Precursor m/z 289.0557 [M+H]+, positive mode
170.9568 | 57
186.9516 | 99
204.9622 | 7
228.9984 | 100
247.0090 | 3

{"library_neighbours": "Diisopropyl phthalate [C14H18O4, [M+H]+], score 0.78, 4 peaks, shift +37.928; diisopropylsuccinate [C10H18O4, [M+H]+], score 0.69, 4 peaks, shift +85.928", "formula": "C12H16O4S2", "fragments": "228.9984 C9H9O3S2+; 204.9622 C6H5O4S2+; 186.9516 C6H3O3S2+; 170.9568 C6H3O2S2+", "class": "Organic acids and derivatives > Carboxylic acids and derivatives > Dicarboxylic acids and derivatives", "groups": "ester, thioether", "smiles": "CC(C)OC(=O)C(C(=O)OC(C)C)=C1SC=CS1", "name": "malotilate", "instrument": "Orbitrap ID-X", "collision_energy": "20% (normalized)"}
